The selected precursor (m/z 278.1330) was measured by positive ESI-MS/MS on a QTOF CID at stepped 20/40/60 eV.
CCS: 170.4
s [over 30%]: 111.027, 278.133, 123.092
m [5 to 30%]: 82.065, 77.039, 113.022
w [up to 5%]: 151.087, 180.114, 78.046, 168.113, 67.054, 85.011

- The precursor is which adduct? [M+H]+
- What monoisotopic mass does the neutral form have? 277.1249
- Identify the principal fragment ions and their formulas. 180.114 C9H14N3O+, 168.113 C8H14N3O+, 151.087 C8H11N2O+, 123.092 C7H11N2+, 111.027 C6H7S+
- Fragment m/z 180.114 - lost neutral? C5H6S
- Neutral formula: C14H19N3OS
- Name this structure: N-[(3-methylthiophen-2-yl)methyl]-2-(1,3,5-trimethyl-1H-pyrazol-4-yl)acetamide
- Canonical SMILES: Cc1ccsc1CNC(=O)Cc1c(C)nn(C)c1C
